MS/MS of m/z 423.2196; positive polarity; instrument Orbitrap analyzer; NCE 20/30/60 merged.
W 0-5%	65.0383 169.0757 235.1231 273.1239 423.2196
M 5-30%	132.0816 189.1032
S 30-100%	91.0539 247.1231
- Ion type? [M+H]+
- Chemical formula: C24H27FN4O2
- Determine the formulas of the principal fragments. 247.1231 C17H15N2+, 189.1032 C8H14FN2O2+, 132.0816 C6H11FNO+, 91.0539 C7H7+
- Diagnostic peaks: 91.0539 = benzyl/tropylium
- Deduced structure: O=C(CN1CCC(F)(CO)C1)NCc1cn(Cc2ccccc2)nc1-c1ccccc1
